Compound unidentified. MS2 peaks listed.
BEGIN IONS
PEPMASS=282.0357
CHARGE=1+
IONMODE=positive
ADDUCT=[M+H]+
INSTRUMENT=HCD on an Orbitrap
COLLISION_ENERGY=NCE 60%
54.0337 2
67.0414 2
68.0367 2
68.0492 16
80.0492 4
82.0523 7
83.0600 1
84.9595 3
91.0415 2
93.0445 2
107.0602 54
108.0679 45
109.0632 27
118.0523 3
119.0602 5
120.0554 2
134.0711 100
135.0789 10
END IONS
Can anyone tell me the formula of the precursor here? C11H12N3O2S2+. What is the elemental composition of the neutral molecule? C11H11N3O2S2. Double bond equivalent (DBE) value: 8. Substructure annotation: aniline nitrogen; sulfonamide; thiophene; pyrimidine. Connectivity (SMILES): O=S(=O)(Nc1cnc(C2CC2)nc1)c1ccsc1.
